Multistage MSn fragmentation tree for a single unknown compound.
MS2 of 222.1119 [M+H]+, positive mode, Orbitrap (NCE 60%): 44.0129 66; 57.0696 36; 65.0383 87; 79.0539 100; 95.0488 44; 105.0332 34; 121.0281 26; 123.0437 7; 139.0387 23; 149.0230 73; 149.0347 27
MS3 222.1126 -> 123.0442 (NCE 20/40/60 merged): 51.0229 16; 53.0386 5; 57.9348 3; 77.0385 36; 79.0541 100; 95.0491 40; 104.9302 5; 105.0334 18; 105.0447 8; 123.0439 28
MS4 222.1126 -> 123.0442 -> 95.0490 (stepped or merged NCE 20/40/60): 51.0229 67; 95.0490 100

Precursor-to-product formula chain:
C12H16NO3+ -(C5H9NO)-> C7H7O2+ -(CO)-> C6H7O+
1. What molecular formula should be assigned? C12H15NO3
2. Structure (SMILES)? c1(C(=O)O)ccc(C(=O)NC(C)(C)C)cc1
3. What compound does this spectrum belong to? 4-(tert-butylcarbamoyl)benzoic acid
